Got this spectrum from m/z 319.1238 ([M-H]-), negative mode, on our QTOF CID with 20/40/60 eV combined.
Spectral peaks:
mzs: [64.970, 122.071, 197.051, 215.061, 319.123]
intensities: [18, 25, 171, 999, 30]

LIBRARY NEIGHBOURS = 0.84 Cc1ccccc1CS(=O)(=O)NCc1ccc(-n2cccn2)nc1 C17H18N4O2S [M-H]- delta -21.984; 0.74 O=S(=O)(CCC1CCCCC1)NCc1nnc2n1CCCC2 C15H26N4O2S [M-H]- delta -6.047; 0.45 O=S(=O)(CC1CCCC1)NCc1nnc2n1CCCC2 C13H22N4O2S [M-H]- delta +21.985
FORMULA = C15H20N4O2S
FRAGMENTS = 215.061 C7H11N4O2S-; 197.051 C7H9N4OS-
RDBE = 8
SMILES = Cn1c(CNS(=O)(=O)CCc2ccccc2)nnc1C1CC1
